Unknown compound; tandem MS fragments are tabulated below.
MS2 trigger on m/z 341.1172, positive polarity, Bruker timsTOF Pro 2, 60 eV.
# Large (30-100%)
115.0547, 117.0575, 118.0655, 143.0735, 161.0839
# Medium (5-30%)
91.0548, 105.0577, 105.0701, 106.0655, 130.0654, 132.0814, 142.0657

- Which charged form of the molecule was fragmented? [M+H]+
- Molecular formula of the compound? C15H20N2O5S
- Molecular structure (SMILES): CCCN(CC(=O)O)S(=O)(=O)c1ccc2c(c1)CCCC(=O)N2
